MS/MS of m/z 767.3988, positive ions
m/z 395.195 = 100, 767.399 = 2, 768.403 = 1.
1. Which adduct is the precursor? [2M+Na]+
2. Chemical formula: C21H28N2O4
3. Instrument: Bruker timsTOF Pro 2
4. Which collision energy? 20 eV
5. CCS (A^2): 253.1
